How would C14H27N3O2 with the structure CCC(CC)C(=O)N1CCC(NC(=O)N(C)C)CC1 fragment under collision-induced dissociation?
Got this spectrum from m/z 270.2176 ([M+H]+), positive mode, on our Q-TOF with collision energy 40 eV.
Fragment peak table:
{"mzs": [72.0463, 82.0669, 84.0819, 127.0876, 138.0936], "intensities": [60, 29, 559, 999, 26]}
